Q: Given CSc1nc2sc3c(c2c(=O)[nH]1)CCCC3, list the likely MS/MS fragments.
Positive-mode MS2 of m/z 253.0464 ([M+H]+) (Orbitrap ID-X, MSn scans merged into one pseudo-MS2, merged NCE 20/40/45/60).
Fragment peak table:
```text
74.006 [0.02],
91.054 [0.03],
169.011 [0.03],
180.048 [0.04],
187.022 [0.04],
205.043 [0.22] "C10H9N2OS+",
253.046 [1.00] "C11H13N2OS2+"
```
